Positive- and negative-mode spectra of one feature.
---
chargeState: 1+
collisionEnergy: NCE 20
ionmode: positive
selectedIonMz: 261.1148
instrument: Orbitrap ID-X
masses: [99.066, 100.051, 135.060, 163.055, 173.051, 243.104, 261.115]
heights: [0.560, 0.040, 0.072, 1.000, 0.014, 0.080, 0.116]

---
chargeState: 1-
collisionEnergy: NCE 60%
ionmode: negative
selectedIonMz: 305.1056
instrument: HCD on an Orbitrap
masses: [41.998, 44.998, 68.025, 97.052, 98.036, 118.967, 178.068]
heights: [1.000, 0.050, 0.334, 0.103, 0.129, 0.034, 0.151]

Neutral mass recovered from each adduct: 260.1075 from 261.1148 as [M+H]+, 260.1074 from 305.1056 as [M+HCOO]-.
Which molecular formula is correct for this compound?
C13H13FN4O
Key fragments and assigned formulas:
from the [M+HCOO]- precursor, 178.068 C10H9FNO-, 97.052 C3H5N4-, 68.025 C2H2N3-, 41.998 CNO-
Structure, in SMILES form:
O=C(NCc1ncn[nH]1)C1CC1c1ccc(F)cc1
